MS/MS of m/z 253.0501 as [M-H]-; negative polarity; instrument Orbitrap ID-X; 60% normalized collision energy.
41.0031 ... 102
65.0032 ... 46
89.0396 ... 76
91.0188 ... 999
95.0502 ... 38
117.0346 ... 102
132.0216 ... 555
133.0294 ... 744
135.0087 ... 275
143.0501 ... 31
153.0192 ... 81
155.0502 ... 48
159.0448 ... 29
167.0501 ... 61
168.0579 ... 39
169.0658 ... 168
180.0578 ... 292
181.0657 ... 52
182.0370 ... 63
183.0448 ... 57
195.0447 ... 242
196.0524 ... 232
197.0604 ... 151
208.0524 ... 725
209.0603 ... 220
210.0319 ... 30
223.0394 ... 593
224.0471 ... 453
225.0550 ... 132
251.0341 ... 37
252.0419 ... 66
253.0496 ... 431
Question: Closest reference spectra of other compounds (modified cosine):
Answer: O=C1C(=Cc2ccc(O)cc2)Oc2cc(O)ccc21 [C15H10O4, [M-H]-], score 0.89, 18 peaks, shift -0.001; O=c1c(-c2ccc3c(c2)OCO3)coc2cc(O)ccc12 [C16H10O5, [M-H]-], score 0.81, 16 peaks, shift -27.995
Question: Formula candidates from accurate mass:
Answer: C10H11ClN4O2 (+1.3 ppm), C15H10O4 (-2.1 ppm), C16H11FS (+3.3 ppm); 16 CHNOPSFCl formulas within 5 ppm
Question: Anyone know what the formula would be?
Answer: C15H10O4
Question: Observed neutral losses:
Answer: CO (carbon monoxide) to 225.0550
Question: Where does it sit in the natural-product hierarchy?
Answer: Shikimates and Phenylpropanoids; Isoflavonoids; Isoflavones
Question: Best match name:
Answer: daidzein
Question: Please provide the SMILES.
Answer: O=c1c(-c2ccc(O)cc2)coc2cc(O)ccc12
